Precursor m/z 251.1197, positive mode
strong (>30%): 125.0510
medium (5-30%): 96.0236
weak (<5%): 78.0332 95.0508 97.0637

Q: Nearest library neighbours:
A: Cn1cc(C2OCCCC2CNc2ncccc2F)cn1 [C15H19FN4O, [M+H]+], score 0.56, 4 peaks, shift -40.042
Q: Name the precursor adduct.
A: [M+H-H2O]+
Q: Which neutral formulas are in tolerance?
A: C13H17FN2O3 (+2.5 ppm), C7H18FN6O2P (+6.3 ppm), C11H17ClN6 (+9.9 ppm); 20 CHNOPSFCl formulas within 10 ppm
Q: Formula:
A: C13H17FN2O3
Q: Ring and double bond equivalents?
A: 6
Q: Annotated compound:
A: 3-[(3-fluoropyridin-2-yl)amino]-2-(oxan-4-yl)propanoic acid
Q: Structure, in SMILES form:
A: O=C(O)C(CNc1ncccc1F)C1CCOCC1
Q: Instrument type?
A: Bruker timsTOF Pro 2
Q: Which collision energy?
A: 40 eV
Q: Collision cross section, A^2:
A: 150.8
